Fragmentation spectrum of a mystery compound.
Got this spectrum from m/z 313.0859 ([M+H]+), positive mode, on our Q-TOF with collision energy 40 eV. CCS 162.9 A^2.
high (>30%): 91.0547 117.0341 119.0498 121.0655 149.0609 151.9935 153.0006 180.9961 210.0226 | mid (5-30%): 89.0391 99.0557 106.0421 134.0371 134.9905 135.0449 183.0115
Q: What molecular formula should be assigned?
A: C13H16N2O5S
Q: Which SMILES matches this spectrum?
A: COC(=O)c1ccc(C)c(S(=O)(=O)N2CC(=O)N(C)C2)c1
Q: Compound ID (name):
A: methyl 4-methyl-3-[(3-methyl-4-oxoimidazolidin-1-yl)sulfonyl]benzoate
